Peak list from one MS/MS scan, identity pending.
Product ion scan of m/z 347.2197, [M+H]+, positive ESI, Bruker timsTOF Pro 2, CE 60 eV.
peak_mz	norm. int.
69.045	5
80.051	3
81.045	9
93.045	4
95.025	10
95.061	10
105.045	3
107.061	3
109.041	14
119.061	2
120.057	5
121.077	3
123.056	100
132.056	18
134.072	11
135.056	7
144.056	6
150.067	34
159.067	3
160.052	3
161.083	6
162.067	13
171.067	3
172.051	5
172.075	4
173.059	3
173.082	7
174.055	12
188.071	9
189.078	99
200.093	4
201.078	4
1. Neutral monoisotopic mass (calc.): 346.2117
2. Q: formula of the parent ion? C17H27N6O2+
3. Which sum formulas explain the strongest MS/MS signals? 189.078 C9H9N4O+, 150.067 C7H8N3O+, 123.056 C6H7N2O+
4. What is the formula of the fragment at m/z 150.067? C7H8N3O+
5. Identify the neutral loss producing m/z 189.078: C8H18N2O
6. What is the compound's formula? C17H26N6O2
7. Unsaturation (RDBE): 8
8. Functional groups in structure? amide, methoxy, tertiary amine, pyrrolidine, imidazole, pyrazole
9. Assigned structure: COC1CCN(Cc2cn(C)nc2C(=O)NCCCn2ccnc2)C1
